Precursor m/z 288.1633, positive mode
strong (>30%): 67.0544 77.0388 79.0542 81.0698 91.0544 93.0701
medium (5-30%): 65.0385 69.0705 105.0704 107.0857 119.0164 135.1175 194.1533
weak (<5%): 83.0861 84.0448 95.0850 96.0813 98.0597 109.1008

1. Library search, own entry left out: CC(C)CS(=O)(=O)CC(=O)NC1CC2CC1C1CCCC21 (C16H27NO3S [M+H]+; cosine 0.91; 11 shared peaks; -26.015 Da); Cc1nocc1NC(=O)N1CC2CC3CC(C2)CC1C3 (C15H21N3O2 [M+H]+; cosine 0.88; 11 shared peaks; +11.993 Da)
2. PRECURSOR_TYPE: [M+H]+
3. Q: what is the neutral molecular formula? C14H25NO3S
4. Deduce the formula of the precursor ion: C14H26NO3S+
5. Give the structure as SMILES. C1(CNC(=O)CCCC2CCCCC2)CS(=O)(=O)C1
6. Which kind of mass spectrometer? Bruker timsTOF Pro 2
7. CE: 60 eV
8. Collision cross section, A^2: 175.9
